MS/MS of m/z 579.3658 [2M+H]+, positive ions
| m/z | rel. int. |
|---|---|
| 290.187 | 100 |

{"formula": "C16H23N3O2", "fragments": "290.187 C16H24N3O2+", "instrument": "Bruker timsTOF Pro 2", "collision_energy": "20 eV", "ccs": "235.1"}
